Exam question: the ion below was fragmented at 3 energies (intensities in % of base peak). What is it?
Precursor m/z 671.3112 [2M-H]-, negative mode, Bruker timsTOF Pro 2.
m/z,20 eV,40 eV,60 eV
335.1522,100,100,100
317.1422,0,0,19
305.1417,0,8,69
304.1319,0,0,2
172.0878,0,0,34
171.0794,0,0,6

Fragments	335.1522 C19H19N4O2-, 317.1422 C19H17N4O-, 305.1417 C18H17N4O-, 172.0878 C10H10N3-
Formula	C19H20N4O2
Smiles	C(=O)(NC(CO)c1ccccc1)c1ccc(-c2n[nH]c(CC)n2)cc1
